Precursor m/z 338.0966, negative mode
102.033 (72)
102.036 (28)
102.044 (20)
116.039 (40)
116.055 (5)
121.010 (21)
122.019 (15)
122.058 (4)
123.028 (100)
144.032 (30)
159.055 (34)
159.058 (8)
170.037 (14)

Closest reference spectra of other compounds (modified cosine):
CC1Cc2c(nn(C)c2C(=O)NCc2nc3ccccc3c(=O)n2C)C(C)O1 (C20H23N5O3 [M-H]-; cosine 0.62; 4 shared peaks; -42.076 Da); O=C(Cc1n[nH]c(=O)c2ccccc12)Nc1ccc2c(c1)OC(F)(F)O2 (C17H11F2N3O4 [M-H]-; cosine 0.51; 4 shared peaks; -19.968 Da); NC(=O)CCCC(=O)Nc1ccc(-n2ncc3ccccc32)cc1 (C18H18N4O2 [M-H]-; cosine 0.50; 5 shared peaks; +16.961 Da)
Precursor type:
[M-H-H2O]-
Formula:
C18H19N3O3S
Can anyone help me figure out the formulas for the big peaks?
159.055 C9H7N2O-, 123.028 C7H7S-, 116.039 C7H4N2-
Sum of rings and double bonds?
11
Proposed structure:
CNC(=O)c1ccccc1NC(=O)CNC(=O)c1cc2c(s1)CCC2
Instrument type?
Bruker timsTOF Pro 2
CE:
60 eV
CCS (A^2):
188.1
